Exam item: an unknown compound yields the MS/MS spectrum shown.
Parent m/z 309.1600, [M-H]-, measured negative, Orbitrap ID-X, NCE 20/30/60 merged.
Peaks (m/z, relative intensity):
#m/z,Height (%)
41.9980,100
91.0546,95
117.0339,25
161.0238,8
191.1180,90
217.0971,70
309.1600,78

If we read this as [M-H]-, the neutral should be 309.1600 + 1.0073 = 310.1673 Da.
Of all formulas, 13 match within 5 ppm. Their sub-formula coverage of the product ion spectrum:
C14H23ClN6 0.0 ppm, 66%
C9H20F2N8O2 -1.5 ppm, 92%
C12H19FN8O +2.2 ppm, 80%
C19H22N2O2 -2.7 ppm, 98%
C10H24FN6O2P -3.1 ppm, 92%
Chosen: C19H22N2O2. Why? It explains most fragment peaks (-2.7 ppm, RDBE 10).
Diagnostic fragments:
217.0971 C12H13N2O2-, loss of toluene (C7H8)
191.1180 C11H15N2O-, loss of C8H6O
117.0339 C8H5O-, loss of C11H16N2O
91.0546 C7H7-, loss of C12H14N2O2
41.9980 CNO-, loss of C18H21NO; cyanate
So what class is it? Benzenoids > Benzene and substituted derivatives
What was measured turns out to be O=C(Cc1ccccc1)NCCCNC(=O)Cc1ccccc1, i.e. C19H22N2O2.
